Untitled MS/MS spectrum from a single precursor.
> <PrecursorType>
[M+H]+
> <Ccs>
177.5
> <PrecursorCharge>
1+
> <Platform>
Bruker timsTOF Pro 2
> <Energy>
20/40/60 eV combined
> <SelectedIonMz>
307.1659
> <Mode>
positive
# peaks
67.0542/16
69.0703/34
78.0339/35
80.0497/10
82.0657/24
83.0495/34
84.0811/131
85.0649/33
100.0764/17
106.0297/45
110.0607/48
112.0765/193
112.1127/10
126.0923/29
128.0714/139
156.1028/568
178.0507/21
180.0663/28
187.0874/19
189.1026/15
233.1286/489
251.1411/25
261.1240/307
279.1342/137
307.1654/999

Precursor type [M+H]+; M(neutral) = 307.1659 - 1.0073 = 306.1586 Da.
Mass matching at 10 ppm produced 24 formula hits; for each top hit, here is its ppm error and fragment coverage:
C16H22N2O4 +2.2 ppm, 100%
C11H23ClN6O2 +5.0 ppm, 95%
C10H23N6O3P +5.5 ppm, 96%
C9H19FN8O3 +7.2 ppm, 96%
Selected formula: C16H22N2O4 (error +2.2 ppm, RDBE 7).
Taking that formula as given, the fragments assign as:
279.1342 C14H19N2O4+, loss of ethylene (C2H4)
261.1240 C14H17N2O3+, loss of ethanol (C2H6O)
233.1286 C13H17N2O2+, loss of C3H6O2 (methyl acetate or propionic acid)
156.1028 C8H14NO2+, loss of C8H9NO2
128.0714 C6H10NO2+, loss of C10H13NO2
112.0765 C6H10NO+, loss of C10H13NO3
110.0607 C6H8NO+, loss of C10H15NO3
106.0297 C6H4NO+, loss of C10H19NO3
84.0811 C5H10N+, loss of C11H13NO4
These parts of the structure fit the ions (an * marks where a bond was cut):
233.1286 *c1ccc(C(=O)N2CCC(COCC)C2)nc1
156.1028 *C(=O)N1CCC(COCC)C1
128.0714 *OCC1CCN(C(*)=O)C1
110.0607 *CC1CCN(C(*)=O)C1
The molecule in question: ethyl 6-[3-(ethoxymethyl)pyrrolidine-1-carbonyl]pyridine-3-carboxylate (C16H22N2O4), SMILES CCOCC1CCN(C(=O)c2ccc(C(=O)OCC)cn2)C1.
Stereoisomers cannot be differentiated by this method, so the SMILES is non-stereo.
